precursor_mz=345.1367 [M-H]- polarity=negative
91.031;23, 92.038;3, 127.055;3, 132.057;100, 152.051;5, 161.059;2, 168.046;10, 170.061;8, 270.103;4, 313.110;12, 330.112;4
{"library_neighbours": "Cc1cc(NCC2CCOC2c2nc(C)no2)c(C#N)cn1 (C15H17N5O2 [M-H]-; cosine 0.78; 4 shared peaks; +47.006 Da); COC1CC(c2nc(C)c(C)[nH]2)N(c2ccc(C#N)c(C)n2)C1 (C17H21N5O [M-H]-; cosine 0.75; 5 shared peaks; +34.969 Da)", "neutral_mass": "346.1430", "formula": "C20H18N4O2", "name": "N-[(2-methoxynaphthalen-1-yl)methyl]-3-methyl-[1,2,4]triazolo[4,3-a]pyridine-6-carboxamide", "smiles": "COc1ccc2ccccc2c1CNC(=O)c1ccc2nnc(C)n2c1", "instrument": "Bruker timsTOF Pro 2", "collision_energy": "40 eV", "ccs": "188.2"}
